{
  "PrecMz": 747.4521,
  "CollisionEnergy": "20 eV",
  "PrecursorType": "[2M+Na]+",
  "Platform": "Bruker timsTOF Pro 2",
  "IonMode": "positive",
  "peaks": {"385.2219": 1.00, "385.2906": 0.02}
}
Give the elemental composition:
C19H30N4O3
Interpreted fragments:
385.2219 C19H30N4NaO3+
